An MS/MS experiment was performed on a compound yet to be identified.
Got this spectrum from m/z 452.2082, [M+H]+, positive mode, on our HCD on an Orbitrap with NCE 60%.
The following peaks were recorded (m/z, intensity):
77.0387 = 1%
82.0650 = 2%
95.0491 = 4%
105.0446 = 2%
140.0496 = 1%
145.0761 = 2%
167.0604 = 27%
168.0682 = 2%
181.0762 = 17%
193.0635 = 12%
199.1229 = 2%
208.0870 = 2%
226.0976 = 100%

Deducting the [M+H]+ adduct from the precursor gives 452.2082 - 1.0073 = 451.2009 Da.
The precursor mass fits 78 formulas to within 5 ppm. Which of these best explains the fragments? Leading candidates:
C18H27FN9O2P 0.0 ppm, 100%
C27H25N5O2 +0.2 ppm, 100%
C19H29N7O4S +1.7 ppm, 100%
C24H26FN5O3 -2.3 ppm, 100%
Tie-break: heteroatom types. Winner C27H25N5O2 (+0.2 ppm, RDBE 18); runner-up C19H29N7O4S needs more element kinds.
Main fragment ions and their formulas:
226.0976 C13H12N3O+, loss of C14H14N2O
193.0635 C12H7N3+, loss of C15H19N2O2
181.0762 C12H9N2+, loss of C15H17N3O2
167.0604 C11H7N2+, loss of C16H19N3O2
95.0491 C6H7O+, loss of C21H19N5O
Substructures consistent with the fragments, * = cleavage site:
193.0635 *c1ccc2c(*)nn(-c3ccccc3)c2n1
These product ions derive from Cc1nn(-c2ccccc2)c2nc(C(=O)N3CCC(C4C(=O)Nc5ccccc54)CC3)ccc12, molecular formula C27H25N5O2.
Stereochemistry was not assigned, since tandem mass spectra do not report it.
